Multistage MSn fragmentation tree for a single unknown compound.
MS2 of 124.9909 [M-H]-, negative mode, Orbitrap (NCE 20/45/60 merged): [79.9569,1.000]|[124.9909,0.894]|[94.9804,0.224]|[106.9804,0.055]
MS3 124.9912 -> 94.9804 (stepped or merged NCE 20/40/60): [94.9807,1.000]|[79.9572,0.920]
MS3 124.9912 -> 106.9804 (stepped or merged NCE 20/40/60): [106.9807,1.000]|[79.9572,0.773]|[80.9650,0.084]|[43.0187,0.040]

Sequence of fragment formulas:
C2H5O4S- -(CH2O)-> CH3O3S-
C2H5O4S- -(H2O)-> C2H3O3S-
- Neutral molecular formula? C2H6O4S
- Resolved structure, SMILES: O=S(=O)(O)CCO
- Any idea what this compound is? Isethionic acid
